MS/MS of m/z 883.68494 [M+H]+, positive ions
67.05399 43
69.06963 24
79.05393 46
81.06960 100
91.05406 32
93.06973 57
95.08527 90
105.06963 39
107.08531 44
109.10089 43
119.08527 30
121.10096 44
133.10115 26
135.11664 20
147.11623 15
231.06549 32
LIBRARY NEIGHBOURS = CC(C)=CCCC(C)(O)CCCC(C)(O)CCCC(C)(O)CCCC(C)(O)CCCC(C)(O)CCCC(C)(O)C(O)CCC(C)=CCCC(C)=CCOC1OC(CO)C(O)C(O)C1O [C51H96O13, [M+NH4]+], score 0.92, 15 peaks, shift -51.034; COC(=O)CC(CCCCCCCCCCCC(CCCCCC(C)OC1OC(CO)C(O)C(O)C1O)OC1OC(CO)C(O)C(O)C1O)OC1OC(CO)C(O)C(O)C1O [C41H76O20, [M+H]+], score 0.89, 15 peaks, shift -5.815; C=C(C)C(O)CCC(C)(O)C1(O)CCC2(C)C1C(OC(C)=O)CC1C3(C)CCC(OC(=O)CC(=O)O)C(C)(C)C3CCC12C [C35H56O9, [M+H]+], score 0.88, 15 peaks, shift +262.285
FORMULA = C51H94O11
DIAGNOSTIC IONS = 69.06963 = prenyl cation
SMILES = OC(C)(CCCC(C)=CCCC(C)=CCCC(C)=CCOC1OC(CO)C(O)C(O)C1O)CCCC(C)(O)CCCC(C)(O)CCCC(C)(O)CCCC(C)(O)CCC=C(C)C
INSTRUMENT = Orbitrap ID-X
COLLISION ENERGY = NCE 60%
